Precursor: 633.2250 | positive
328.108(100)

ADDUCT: [2M+Na]+
FORMULA: C15H16FN3O3
INSTRUMENT: Bruker timsTOF Pro 2
COLLISION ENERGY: 20/40/60 eV combined
CCS: 251.5
